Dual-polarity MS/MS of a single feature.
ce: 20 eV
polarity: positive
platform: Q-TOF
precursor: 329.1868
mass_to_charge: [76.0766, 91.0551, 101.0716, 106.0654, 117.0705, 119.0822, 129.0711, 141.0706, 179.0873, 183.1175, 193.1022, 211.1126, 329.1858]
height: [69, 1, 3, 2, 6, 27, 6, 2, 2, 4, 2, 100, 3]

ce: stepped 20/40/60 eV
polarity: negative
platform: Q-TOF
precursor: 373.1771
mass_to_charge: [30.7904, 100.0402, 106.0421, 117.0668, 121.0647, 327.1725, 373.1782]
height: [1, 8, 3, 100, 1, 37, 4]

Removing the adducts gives 328.1795 from 329.1868 as [M+H]+; 328.1789 from 373.1771 as [M+HCOO]-.
- Formula: C19H24N2O3
- Which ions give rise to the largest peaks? from the [M+H]+ precursor, 211.1126 C15H15O+; 183.1175 C14H15+; 119.0822 C4H11N2O2+; 117.0705 C9H9+; 76.0766 C3H10NO+
- Connectivity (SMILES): COc1cccc(CC(NC(=O)NCC(C)O)c2ccccc2)c1
- Can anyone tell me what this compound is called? 3-[(2R)-2-hydroxypropyl]-1-[2-(3-methoxyphenyl)-1-phenylethyl]urea
